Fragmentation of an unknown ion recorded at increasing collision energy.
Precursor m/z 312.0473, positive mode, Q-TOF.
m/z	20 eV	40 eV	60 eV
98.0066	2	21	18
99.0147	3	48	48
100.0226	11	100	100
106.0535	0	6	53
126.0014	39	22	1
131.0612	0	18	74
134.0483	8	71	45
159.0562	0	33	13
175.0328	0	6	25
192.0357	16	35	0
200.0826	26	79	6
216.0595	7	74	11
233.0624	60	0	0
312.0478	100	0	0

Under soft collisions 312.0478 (C12H14N3O3S2+) leads; under hard collisions 100.0226 (C4H6NS+) leads.
adduct: [M+H]+
fragments: 233.0624 C11H11N3OS+; 216.0595 C11H10N3S+; 175.0328 C9H7N2S+; 134.0483 C7H6N2O+; 126.0014 C5H4NOS+; 106.0535 C6H6N2+; 100.0226 C4H6NS+; 99.0147 C4H5NS+
formula: C12H13N3O3S2
smiles: Cc1ncc(C(=O)Nc2ccccc2NS(C)(=O)=O)s1
